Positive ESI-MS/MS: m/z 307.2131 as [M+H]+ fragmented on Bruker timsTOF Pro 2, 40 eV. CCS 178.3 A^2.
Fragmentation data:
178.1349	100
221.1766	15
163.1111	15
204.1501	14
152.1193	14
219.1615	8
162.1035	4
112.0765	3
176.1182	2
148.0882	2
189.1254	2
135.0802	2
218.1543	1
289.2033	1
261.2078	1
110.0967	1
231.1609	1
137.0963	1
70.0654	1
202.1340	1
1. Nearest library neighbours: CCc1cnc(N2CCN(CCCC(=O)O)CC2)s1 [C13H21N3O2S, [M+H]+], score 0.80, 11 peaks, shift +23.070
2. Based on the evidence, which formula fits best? C16H26N4O2
3. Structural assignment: Cc1cc(C(C)C)nc(N2CCN(C(=O)C(C)(C)O)CC2)n1
